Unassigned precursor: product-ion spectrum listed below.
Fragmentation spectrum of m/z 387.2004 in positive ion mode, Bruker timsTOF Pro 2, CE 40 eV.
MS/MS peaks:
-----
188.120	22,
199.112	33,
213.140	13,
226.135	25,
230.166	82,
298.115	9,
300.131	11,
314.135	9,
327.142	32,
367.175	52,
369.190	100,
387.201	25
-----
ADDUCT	[M+H]+
PRECURSOR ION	C21H25F2N4O+
FORMULA	C21H24F2N4O
RDBE	11
SMILES	C1CCCN1c1cccc(N2CCCC2)c1NC(=O)c1ccc(C(F)F)nc1
